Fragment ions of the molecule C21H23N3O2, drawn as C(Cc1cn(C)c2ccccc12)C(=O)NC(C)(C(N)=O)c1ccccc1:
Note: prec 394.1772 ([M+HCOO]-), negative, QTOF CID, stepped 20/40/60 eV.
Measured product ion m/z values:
156.083 32 C11H10N-
158.097 56 C11H12N-
305.165 100 C20H21N2O-
305.176 26
